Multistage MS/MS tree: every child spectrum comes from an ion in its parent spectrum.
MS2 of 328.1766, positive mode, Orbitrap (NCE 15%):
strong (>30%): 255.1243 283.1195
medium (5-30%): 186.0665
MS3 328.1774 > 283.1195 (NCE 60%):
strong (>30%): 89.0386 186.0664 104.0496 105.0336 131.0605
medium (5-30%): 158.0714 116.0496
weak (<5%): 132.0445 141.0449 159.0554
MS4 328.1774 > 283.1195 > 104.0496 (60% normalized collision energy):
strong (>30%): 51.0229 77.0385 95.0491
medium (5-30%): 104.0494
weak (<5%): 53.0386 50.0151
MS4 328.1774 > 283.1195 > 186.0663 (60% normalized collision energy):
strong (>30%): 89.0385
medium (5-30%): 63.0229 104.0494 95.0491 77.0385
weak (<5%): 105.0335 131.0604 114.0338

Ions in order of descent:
C17H22N5O2+ -(C2H7N)-> C15H15N4O2+ -(C8H9N3O2)-> C7H6N+
C17H22N5O2+ -(C2H7N)-> C15H15N4O2+ -(C5H7NO)-> C10H8N3O+
Which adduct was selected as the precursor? [M+H]+
Provide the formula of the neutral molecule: C17H21N5O2
Any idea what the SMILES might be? CN(C)C(=O)C1CCCN1C(=O)c1ccc(Cn2cncn2)cc1
